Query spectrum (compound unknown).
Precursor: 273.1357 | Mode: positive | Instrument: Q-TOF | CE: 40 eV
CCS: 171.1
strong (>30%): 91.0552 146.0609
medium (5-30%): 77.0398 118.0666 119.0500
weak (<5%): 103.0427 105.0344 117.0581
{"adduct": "[M+H]+", "neutral_mass": "272.1273", "fragments": "146.0609 C9H8NO+, 119.0500 C8H7O+, 118.0666 C8H8N+, 117.0581 C8H7N+, 91.0552 C7H7+, 77.0398 C6H5+", "diagnostic_ions": "91.0552 = benzyl/tropylium; 77.0398 = phenyl", "formula": "C14H16N4O2", "smiles": "CCCc1nnc(NCc2ccc(OC)c(C#N)c2)o1"}
